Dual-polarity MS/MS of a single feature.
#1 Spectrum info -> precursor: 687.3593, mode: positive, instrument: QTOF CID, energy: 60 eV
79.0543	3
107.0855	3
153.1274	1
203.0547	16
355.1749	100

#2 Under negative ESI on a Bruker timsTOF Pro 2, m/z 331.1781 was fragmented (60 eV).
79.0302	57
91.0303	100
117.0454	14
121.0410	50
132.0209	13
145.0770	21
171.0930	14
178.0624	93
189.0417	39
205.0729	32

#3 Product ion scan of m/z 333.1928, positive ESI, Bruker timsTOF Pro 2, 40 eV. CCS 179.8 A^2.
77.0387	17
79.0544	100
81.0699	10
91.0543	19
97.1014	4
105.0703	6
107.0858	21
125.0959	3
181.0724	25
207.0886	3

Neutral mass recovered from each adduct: 332.1850 from 687.3593 as [2M+Na]+, 332.1854 from 331.1781 as [M-H]-, 332.1855 from 333.1928 as [M+H]+.
- Write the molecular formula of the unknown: C17H24N4O3
- Which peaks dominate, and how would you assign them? from the [M+H]+ precursor, 181.0724 C7H9N4O2+, 107.0858 C8H11+, 91.0543 C7H7+, 79.0544 C6H7+, 77.0387 C6H5+
- Deduced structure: CCOC1CC(Nc2c(C#N)c(=O)n(C)c(=O)n2C)C12CCCC2
- Compound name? 6-({3-ethoxyspiro[3.4]octan-1-yl}amino)-1,3-dimethyl-2,4-dioxo-1,2,3,4-tetrahydropyrimidine-5-carbonitrile
